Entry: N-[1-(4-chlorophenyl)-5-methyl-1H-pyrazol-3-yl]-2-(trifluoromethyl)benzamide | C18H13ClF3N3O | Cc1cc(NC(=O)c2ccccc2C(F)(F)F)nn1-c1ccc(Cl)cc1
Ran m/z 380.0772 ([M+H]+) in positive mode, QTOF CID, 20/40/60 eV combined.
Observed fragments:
#MZ	Abund
380.078	1.00
362.067	0.40
340.065	0.38
155.061	0.20
145.027	0.16
173.022	0.15
156.069	0.13
360.072	0.09
191.038	0.08
152.031	0.07
130.030	0.05
150.011	0.04
176.014	0.03
CCS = 185.3
